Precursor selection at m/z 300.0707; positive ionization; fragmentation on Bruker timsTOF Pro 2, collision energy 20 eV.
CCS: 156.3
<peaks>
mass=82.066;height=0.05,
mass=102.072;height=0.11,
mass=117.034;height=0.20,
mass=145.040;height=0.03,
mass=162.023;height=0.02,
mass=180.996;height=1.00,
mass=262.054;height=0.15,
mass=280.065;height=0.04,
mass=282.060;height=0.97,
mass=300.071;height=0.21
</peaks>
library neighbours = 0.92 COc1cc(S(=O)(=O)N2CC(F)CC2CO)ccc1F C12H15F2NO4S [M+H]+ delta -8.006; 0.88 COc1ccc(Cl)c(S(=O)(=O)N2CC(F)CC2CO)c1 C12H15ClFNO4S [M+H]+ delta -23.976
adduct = [M+H]+
formula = C13H14FNO4S
precursor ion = C13H15FNO4S+
fragments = 282.060 C13H13FNO3S+, 180.996 C8H5O3S+, 102.072 C5H9FN+
smiles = c1(S(=O)(=O)N2CC(F)CC2CO)cccc2ccoc12
name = [1-(1-benzofuran-7-sulfonyl)-4-fluoropyrrolidin-2-yl]methanol
